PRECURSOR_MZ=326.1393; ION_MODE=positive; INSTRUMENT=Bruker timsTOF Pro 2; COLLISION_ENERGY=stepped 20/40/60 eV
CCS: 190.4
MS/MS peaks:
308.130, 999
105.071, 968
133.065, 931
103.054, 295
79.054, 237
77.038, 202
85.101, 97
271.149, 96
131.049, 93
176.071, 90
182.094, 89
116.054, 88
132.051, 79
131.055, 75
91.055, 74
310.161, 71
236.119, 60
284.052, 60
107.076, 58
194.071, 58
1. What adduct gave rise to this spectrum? [M+H]+
2. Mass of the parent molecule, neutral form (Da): 325.1314
3. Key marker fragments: 91.055 = benzyl/tropylium; 77.038 = phenyl
4. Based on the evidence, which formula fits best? C19H19NO4
5. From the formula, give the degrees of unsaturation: 11
6. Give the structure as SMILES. O=C(O)c1cccc(CCNC(=O)C2COc3ccccc3C2)c1
